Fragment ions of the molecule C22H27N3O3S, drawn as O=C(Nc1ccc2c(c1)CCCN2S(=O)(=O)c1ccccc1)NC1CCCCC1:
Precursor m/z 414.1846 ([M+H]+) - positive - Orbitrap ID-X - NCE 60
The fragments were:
**big peaks (> 30 %)** 147.0916 [C9H11N2+]
**mid-size peaks (5–30 %)** 130.0651 [C9H8N+] / 132.0681 [C8H8N2+] / 132.0805 [C9H10N+] / 148.0993 [C9H12N2+] / 173.0711 [C10H9N2O+]
**small peaks (≤ 5 %)** 145.0760 [C9H9N2+] / 272.1761 [C16H22N3O+]
